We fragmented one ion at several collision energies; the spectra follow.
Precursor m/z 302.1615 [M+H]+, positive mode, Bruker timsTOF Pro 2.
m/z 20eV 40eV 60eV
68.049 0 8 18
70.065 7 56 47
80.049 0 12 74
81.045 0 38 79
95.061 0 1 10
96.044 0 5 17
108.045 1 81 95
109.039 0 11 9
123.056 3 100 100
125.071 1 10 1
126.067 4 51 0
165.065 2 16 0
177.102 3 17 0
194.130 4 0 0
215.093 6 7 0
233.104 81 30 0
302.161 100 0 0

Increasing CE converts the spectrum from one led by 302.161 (C15H20N5O2+) to one led by 123.056 (C6H7N2O+).
fragments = 233.104 C11H13N4O2+; 177.102 C10H13N2O+; 165.065 C8H9N2O2+; 126.067 C5H8N3O+; 123.056 C6H7N2O+; 109.039 C5H5N2O+; 108.045 C6H6NO+; 96.044 C5H6NO+
formula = C15H19N5O2
smiles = O=C(Cn1cccn1)NCc1ccncc1OC1CCNC1
